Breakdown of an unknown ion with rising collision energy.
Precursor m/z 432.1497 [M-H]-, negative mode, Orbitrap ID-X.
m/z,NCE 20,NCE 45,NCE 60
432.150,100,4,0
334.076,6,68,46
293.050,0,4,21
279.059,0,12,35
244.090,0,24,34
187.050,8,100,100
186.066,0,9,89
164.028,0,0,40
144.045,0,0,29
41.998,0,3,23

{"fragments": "334.076 C17H12N5OS-; 41.998 CNO-", "formula": "C23H23N5O2S", "smiles": "CC(C)(C)CC(=O)Nc1cc(-c2cccs2)nn1-c1nc(=O)cc(-c2ccccc2)[nH]1"}
